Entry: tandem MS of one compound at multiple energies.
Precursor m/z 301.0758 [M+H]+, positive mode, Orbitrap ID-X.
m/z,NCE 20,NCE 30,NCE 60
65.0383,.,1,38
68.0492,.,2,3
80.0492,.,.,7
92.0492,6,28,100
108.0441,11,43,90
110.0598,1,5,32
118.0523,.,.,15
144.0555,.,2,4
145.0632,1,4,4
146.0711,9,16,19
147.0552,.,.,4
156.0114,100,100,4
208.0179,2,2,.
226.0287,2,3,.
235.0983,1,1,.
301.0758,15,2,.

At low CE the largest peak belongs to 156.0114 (C6H6NO2S+); by high CE, 92.0492 (C6H6N+) is largest.
FORMULA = C14H12N4O2S
CLASS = Diazanaphthalenes / Benzodiazines
SMILES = S(=O)(=O)(Nc1cnc2ccccc2n1)c1ccc(N)cc1
NAME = sulfaquinoxaline
